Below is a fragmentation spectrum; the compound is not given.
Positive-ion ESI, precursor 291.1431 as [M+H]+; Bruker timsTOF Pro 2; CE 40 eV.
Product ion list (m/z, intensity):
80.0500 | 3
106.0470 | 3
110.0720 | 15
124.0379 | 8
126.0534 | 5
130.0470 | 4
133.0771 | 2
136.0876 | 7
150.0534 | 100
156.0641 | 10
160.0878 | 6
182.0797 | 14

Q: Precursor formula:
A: C12H18F3N4O+
Q: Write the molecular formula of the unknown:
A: C12H17F3N4O
Q: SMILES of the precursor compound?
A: c1(C2CC2)n[nH]c(C2CC(OC)CN2CC(F)(F)F)n1
